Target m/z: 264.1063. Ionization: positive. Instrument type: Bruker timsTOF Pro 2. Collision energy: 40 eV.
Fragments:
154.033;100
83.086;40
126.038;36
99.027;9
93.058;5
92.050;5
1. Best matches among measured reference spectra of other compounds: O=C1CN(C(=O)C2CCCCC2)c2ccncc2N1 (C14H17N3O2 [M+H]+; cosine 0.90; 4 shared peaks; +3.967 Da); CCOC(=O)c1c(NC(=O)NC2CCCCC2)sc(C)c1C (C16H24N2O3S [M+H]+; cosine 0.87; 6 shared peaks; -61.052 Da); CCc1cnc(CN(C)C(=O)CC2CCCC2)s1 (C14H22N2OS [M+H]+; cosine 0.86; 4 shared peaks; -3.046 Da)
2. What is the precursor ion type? [M+H-NH3]+
3. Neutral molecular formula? C14H20N2O2S
4. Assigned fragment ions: 154.033 C7H8NOS+, 126.038 C6H8NS+, 83.086 C6H11+
5. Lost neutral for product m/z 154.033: C7H10O
6. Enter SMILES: Cc1sc(NC(=O)C2CCCCC2)c(C(N)=O)c1C
7. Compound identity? 2-cyclohexaneamido-4,5-dimethylthiophene-3-carboxamide
